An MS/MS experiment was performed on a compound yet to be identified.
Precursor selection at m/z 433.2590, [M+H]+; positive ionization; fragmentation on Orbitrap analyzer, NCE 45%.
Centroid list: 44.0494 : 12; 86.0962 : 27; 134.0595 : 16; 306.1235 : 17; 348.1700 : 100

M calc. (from [M+H]+): 433.2590 - 1.0073 = 432.2517 Da
45 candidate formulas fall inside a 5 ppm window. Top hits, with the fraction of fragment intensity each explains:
C16H30F2N10O2 -0.9 ppm, 100%
C21H32F4N4O +1.2 ppm, 100%
C26H32N4O2 -1.9 ppm, 100%
Fragment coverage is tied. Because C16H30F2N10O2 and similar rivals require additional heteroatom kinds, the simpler C26H32N4O2 is chosen (-1.9 ppm; RDBE 13).
Fragment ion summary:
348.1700 C21H22N3O2+, loss of C5H11N
306.1235 C18H16N3O2+, loss of C8H17N
134.0595 C8H8NO+, loss of C18H25N3O
86.0962 C5H12N+, loss of C21H21N3O2
44.0494 C2H6N+, loss of C24H27N3O2
Q: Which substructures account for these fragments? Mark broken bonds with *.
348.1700 *C(=O)CC(*)c1nc2ccccc2n1CC(=O)N(c1ccccc1)C(C)C
134.0595 *CC(=O)N(*)c1ccccc1
86.0962 *CN(*)CCCC
Identity: 2-[2-(1-butyl-5-oxopyrrolidin-3-yl)-1H-1,3-benzodiazol-1-yl]-N-phenyl-N-(propan-2-yl)acetamide, C26H32N4O2, structure CCCCN1CC(c2nc3ccccc3n2CC(=O)N(c2ccccc2)C(C)C)CC1=O.
